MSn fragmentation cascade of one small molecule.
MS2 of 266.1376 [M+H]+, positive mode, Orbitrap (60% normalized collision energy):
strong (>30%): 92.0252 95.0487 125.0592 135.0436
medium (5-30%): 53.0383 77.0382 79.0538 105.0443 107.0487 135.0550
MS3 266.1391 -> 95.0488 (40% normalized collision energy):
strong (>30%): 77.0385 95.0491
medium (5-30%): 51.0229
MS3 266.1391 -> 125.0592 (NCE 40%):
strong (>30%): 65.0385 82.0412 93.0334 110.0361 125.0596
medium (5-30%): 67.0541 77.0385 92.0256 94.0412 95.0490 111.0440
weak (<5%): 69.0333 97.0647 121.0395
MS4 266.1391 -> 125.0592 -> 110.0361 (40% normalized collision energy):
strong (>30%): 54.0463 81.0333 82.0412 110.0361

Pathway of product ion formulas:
C14H20NO4+ -(C8H13NO3)-> C6H7O+
C14H20NO4+ -(C7H11NO2)-> C7H9O2+ -(CH3)-> C6H6O2+
Which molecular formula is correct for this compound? C14H19NO4
Proposed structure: O=C(NC(CC(C)C)C(=O)O)c1cccc(OC)c1
Which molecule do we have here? N-(3-methoxybenzoyl)leucine
